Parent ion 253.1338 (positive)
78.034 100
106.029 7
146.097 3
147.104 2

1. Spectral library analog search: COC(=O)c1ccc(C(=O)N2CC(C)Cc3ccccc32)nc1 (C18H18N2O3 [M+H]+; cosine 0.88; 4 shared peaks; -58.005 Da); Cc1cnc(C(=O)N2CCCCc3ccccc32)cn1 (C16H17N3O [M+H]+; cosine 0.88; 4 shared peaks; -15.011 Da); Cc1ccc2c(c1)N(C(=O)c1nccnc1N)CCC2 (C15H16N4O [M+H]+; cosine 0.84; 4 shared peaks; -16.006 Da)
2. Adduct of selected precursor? [M+H]+
3. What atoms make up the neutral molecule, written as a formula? C16H16N2O
4. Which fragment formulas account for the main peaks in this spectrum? 106.029 C6H4NO+, 78.034 C5H4N+
5. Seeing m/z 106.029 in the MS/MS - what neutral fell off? C10H13N
6. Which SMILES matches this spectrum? O=C(c1ccccn1)N1CCCCc2ccccc21
7. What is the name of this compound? 1-(pyridine-2-carbonyl)-2,3,4,5-tetrahydro-1H-1-benzazepine
8. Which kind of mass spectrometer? Bruker timsTOF Pro 2
9. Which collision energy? 40 eV
10. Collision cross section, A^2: 157.0
